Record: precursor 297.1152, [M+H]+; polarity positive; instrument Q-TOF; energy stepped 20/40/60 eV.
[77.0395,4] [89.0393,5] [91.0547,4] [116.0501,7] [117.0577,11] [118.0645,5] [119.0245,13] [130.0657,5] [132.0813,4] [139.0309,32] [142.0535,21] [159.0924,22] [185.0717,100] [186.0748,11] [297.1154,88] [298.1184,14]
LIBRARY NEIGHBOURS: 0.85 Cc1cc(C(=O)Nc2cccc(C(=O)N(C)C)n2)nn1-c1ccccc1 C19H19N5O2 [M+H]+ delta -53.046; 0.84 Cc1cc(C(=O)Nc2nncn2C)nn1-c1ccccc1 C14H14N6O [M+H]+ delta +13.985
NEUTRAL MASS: 296.1073
CANDIDATE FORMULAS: C10H21ClN4O2S (+1.9 ppm), C16H13FN4O (+2.0 ppm), C15H18ClFN2O (-4.2 ppm); 36 CHNOPSFCl formulas within 10 ppm
FORMULA: C16H13FN4O
FRAGMENTS: 185.0717 C11H9N2O+, 139.0309 C6H4FN2O+, 119.0245 C6H3N2O+
SMILES: Cc1cc(C(=O)Nc2ccc(F)nc2)nn1-c1ccccc1
